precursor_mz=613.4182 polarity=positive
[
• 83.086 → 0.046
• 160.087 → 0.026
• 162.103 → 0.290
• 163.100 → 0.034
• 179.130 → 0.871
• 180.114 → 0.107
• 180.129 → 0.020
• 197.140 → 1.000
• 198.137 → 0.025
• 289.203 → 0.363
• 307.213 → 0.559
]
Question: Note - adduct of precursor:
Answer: [2M+H]+
Question: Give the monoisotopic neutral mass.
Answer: 306.2056
Question: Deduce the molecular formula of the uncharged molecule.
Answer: C16H26N4O2
Question: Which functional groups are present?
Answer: amide; alcohol
Question: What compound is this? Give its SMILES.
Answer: Cn1cnnc1C1CC(O)C(CNC(=O)C2CCCCC2)C1
Question: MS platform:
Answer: Bruker timsTOF Pro 2
Question: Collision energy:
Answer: 60 eV
Question: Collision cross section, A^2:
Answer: 248.3
